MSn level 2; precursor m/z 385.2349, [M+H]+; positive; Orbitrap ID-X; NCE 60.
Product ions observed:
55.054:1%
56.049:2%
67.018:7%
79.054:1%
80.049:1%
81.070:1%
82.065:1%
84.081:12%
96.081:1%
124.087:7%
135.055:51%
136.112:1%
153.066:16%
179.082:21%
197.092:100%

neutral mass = 384.2274
candidate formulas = C20H28N6O2 (+0.6 ppm), C17H37FN2O2S2 (-1.1 ppm), C17H32ClF3N4 (+2.2 ppm), C17H29FN6O3 (-2.3 ppm), C12H32N8O4S (+2.3 ppm); 26 CHNOPSFCl formulas within 5 ppm
formula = C20H28N6O2
diagnostic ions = 84.081 = tetrahydropyridinium (piperidine type)
smiles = CC1Cc2c(C(=O)N3CCC(n4nnc5c4CCCC5)CC3)n[nH]c2C(C)O1
